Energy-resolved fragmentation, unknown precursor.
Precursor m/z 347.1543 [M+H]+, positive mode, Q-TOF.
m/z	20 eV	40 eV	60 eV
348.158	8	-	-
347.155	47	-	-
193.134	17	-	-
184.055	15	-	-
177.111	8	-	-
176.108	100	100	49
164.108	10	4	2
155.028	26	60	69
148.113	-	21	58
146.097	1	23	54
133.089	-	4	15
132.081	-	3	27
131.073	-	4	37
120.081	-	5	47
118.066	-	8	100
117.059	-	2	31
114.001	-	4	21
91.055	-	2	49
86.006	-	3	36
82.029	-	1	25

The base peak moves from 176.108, C11H14NO+, at the lowest energy to 118.066, C8H8N+, at the highest.
Fragments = 193.134 C11H17N2O+, 184.055 C7H10N3OS+, 176.108 C11H14NO+, 164.108 C10H14NO+, 155.028 C6H7N2OS+, 148.113 C10H14N+, 146.097 C10H12N+, 133.089 C9H11N+
Formula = C17H22N4O2S
Name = 3-methyl-5-(methylamino)-N-{[2-(morpholin-4-yl)phenyl]methyl}-1,2-thiazole-4-carboxamide
Smiles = CNc1snc(C)c1C(=O)NCc1ccccc1N1CCOCC1
